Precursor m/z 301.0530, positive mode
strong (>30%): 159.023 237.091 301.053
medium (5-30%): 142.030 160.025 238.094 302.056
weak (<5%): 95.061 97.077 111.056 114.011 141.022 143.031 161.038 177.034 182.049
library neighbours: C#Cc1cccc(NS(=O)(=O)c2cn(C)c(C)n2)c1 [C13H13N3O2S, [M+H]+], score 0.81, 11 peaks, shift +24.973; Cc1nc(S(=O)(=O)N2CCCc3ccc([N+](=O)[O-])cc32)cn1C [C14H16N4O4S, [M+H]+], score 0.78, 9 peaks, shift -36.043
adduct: [M+H]+
candidate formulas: C19H9ClN2 (+1.0 ppm), C11H13ClN4O2S (+3.2 ppm), C17H5FN4O (+3.3 ppm), C12H11F2N2O3P (-6.0 ppm), C8H13FN2O7S (+9.9 ppm); 66 CHNOPSFCl formulas within 10 ppm
formula: C11H13ClN4O2S
fragments: 159.023 C5H7N2O2S+, 114.011 C5H5ClN+, 97.077 C5H9N2+
smiles: Cc1nc(S(=O)(=O)N(C)c2ccc(Cl)cn2)cn1C
instrument: Bruker timsTOF Pro 2
collision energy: 20 eV
ccs: 162.9
